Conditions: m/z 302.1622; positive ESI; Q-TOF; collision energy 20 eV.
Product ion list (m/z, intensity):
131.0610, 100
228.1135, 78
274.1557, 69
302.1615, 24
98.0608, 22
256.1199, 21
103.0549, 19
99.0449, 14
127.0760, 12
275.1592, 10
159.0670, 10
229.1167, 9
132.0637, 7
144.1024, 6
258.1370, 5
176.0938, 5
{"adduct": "[M+H]+", "formula": "C15H19N5O2", "smiles": "CCOC1CC(C(=O)NCc2ccc(-c3nnn[nH]3)cc2)C1"}
